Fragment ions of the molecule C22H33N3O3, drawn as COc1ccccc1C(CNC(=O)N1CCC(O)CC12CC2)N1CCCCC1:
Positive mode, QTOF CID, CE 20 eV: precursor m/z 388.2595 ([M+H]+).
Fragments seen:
{"ions": [[128.108, 3], [150.092, 8], [154.087, 9], [261.161, 4], [303.171, 82], [388.261, 100]]}
